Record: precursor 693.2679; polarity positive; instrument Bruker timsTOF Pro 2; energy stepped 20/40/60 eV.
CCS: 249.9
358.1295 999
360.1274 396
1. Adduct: [2M+Na]+
2. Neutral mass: 335.1401
3. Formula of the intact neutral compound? C17H22ClN3O2
